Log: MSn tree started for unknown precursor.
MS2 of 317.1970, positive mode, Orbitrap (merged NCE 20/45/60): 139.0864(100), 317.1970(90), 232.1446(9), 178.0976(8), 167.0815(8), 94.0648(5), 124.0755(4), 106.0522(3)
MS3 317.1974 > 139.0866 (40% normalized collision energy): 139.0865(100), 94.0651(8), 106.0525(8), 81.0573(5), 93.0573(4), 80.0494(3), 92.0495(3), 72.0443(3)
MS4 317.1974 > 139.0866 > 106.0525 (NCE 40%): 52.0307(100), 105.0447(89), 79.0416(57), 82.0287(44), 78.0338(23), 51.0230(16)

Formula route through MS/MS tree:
C17H25N4O2+ -(C10H14N2O)-> C7H11N2O+ -(CH5O)-> C6H6N2+
{"adduct": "[M+H]+", "formula": "C17H24N4O2", "smiles": "CN(C)c1ccnc(C(=O)N2CCC(N3CCCC3=O)CC2)c1"}
